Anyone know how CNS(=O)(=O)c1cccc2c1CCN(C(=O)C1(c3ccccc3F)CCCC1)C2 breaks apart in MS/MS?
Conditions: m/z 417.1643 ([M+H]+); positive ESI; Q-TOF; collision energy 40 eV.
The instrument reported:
103.0547 37
109.0451 53
117.0702 13
163.0921 100
177.0705 13
197.0770 58
211.0921 26
225.1084 9
226.1036 9
279.1551 10
322.1611 10
417.1656 73
CCS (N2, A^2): 192.1
